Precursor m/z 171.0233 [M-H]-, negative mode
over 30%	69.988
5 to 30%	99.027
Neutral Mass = 172.0306
Formula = C6H8N2O2S
Rdbe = 4
Smiles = CCCc1nnsc1C(=O)O
Instrument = Orbitrap ID-X
Collision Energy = NCE 60%
